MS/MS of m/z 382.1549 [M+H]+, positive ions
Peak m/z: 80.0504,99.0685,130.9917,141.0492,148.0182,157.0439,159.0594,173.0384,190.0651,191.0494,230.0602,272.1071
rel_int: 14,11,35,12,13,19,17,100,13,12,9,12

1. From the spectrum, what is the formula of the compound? C16H23N5O4S
2. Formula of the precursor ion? C16H24N5O4S+
3. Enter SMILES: N(CC1CCC(c2nc(C3CC3)no2)O1)S(=O)(=O)c1cn(C(C)C)cn1
4. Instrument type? Bruker timsTOF Pro 2
5. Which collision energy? 40 eV
6. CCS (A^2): 186.9
